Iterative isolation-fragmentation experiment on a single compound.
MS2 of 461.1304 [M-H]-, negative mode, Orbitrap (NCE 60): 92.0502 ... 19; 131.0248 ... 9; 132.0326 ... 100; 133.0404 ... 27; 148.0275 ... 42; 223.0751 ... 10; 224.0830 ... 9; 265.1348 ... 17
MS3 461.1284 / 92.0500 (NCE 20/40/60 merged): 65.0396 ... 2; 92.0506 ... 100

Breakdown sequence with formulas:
C24H21N4O4S-, minus C18H15N3O4S gives C6H6N-
formula	C24H22N4O4S
smiles	O=C(NCc1ccc2c(c1)CCC2)c1ccc(NS(=O)(=O)c2ccc3[nH]c(=O)[nH]c3c2)cc1
